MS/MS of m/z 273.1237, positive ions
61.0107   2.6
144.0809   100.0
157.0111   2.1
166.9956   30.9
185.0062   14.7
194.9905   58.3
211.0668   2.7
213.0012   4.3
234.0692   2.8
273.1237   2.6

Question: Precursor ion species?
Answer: [M+H-H2O]+
Question: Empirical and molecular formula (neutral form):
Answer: C15H18N2O4
Question: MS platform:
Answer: Orbitrap ID-X
Question: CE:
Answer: NCE 30
